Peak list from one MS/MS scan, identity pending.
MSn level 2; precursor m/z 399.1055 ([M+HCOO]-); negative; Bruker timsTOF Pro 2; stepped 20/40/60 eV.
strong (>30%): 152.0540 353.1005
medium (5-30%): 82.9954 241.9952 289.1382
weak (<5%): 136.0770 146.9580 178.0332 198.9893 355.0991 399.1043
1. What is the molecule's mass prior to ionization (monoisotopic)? 354.1072
2. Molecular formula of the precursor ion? C17H23N2O5S2-
3. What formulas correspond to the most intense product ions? 353.1005 C16H21N2O3S2-, 289.1382 C16H21N2OS-, 241.9952 C9H8NO3S2-, 152.0540 C8H10NS-, 146.9580 C4H3O2S2-, 82.9954 C4H3S-
4. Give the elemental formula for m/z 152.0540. C8H10NS-
5. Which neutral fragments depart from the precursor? CH2O2 (formic acid from the adduct) to 353.1005
6. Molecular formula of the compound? C16H22N2O3S2
7. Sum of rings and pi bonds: 7
8. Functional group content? urea; thiophene
9. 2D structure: CC1CC(NC(=O)NCC2=CCCCC2)c2ccsc2S1(=O)=O
